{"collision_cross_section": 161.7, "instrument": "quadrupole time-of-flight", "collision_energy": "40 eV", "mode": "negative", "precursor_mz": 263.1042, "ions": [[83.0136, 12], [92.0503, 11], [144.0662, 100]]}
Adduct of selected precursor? [M-H]-
Which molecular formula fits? C13H16N2O4
Proposed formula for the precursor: C13H15N2O4-
For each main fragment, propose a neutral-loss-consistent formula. 144.0662 C6H10NO3-; 92.0503 C6H6N-; 83.0136 C4H3O2-
functional_groups: carboxylic acid, amide, pyridine, morpholine
Structure, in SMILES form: O=C(O)CC1COCCN1C(=O)Cc1cccnc1
